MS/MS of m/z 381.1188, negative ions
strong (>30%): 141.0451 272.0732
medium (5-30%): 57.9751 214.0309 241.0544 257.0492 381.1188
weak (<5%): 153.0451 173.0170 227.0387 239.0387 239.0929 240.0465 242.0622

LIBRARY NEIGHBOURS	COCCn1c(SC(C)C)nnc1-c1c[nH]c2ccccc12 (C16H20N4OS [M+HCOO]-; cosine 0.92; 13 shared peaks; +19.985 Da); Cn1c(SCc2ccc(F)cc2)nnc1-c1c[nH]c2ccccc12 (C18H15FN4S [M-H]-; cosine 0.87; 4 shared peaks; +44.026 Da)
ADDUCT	[M-H]-
FORMULA	C20H19FN4OS
PRECURSOR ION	C20H18FN4OS-
SMILES	COCCn1c(SCc2ccccc2F)nnc1-c1c[nH]c2ccccc12
INSTRUMENT	Orbitrap ID-X
COLLISION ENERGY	merged NCE 15/20/60
